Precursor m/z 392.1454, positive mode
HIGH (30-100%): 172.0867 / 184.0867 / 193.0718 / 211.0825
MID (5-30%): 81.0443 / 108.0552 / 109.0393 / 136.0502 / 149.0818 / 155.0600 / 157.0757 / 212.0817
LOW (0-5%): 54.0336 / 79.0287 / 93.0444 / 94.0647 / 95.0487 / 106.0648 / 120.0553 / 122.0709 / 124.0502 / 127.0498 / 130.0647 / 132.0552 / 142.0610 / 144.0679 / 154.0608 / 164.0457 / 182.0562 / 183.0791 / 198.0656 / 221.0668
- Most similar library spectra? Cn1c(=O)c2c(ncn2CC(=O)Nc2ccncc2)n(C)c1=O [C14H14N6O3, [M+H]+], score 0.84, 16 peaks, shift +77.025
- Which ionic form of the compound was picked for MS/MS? [M+H]+
- Molecular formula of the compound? C19H17N7O3
- What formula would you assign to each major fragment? 193.0718 C8H9N4O2+, 184.0867 C11H10N3+, 172.0867 C10H10N3+
- Tentative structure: Cn1c(=O)c2c(ncn2CC(=O)Nc2ccc(-c3ccccc3)nn2)n(C)c1=O
- Instrument: Orbitrap ID-X
- Energy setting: NCE 60
